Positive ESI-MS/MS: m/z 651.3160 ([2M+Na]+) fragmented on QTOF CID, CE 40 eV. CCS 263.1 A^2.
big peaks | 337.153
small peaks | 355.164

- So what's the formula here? C18H22N2O3
- Deduce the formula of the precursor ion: C36H44N4NaO6+
- Peak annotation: 337.153 C18H22N2NaO3+
